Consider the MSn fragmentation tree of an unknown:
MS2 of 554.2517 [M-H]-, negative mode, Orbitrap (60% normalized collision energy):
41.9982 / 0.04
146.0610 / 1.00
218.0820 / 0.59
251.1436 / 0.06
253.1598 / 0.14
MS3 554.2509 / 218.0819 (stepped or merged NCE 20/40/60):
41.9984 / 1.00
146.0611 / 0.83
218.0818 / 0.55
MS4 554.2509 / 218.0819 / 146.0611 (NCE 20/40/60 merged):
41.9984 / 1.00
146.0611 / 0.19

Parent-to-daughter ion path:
C32H35F3NO4-, minus C20H23F3O gives C12H12NO3-, minus C3H4O2 gives C9H8NO-
Question: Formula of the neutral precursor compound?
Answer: C32H36F3NO4
Question: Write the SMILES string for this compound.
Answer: Cc1cc(OC(CCC(F)(F)F)c2ccc(C(=O)NCCC(=O)O)cc2)cc(C)c1-c1ccc(C(C)(C)C)cc1
Question: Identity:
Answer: Adomeglivant
